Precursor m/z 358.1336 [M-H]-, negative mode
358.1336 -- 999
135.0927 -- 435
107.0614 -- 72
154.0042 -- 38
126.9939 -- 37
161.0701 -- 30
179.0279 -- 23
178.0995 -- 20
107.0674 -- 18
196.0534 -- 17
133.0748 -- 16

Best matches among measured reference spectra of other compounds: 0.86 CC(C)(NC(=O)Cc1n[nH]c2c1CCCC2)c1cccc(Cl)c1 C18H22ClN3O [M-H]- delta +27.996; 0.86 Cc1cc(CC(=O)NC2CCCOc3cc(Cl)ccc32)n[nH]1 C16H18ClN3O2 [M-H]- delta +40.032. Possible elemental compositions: C11H24Cl2FN7O (+1.5 ppm), C19H22ClN3O2 (+2.3 ppm), C17H27ClNO3P (-2.3 ppm), C16H22FNO7 (+7.9 ppm), C13H21N5O7 (-9.0 ppm); 69 CHNOPSFCl formulas within 10 ppm. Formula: C19H22ClN3O2. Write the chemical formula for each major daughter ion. 135.0927 C8H11N2-; 126.9939 C6H4ClO-; 107.0614 C6H7N2-. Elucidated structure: O=C(Cc1n[nH]c2c1CCCC2)NC1CCCOc2c(Cl)cccc21. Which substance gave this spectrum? N-(9-chloro-2,3,4,5-tetrahydro-1-benzoxepin-5-yl)-2-(4,5,6,7-tetrahydro-1H-indazol-3-yl)acetamide. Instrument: Bruker timsTOF Pro 2. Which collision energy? stepped 20/40/60 eV. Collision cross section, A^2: 196.4.
